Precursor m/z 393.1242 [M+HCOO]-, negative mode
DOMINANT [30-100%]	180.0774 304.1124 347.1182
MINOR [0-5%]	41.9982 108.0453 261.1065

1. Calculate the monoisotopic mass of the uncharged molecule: 348.1256
2. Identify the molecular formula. C16H20N4O3S
3. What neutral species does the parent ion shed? CH2O2 (formic acid from the adduct) to 347.1182
4. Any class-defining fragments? 41.9982 = cyanate
5. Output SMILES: c1sccc1CC(C)NC(=O)NCc1cn(C2CC2)c(=O)[nH]c1=O
6. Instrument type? Orbitrap ID-X
7. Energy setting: NCE 20
